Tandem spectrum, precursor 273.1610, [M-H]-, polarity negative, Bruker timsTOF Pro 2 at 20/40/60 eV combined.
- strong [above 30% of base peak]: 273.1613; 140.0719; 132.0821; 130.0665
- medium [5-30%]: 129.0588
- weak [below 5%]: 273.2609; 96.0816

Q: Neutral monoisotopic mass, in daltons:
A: 274.1681
Q: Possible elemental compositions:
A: C16H22N2O2 (+0.5 ppm), C13H23FN2O3 (-3.6 ppm), C11H22F4N2O (+5.3 ppm), C9H19FN8O (+6.2 ppm), C14H21F3N2 (+9.5 ppm); 9 CHNOPSFCl formulas within 10 ppm
Q: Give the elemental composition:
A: C16H22N2O2
Q: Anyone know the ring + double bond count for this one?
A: 7
Q: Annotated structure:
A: CC(C)(C)C(=O)NCC(=O)Nc1ccc2c(c1)CCC2
